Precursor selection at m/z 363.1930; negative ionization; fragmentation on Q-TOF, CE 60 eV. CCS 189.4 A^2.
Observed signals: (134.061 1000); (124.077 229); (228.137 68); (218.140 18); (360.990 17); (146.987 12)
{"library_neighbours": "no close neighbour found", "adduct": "[M+HCOO]-", "formula": "C18H26N2O3", "fragments": "228.137 C15H18NO-, 134.061 C8H8NO-, 124.077 C7H10NO-", "smiles": "CNC(=O)c1cccc(C(=O)NCC2(CCOC)CCCC2)c1"}
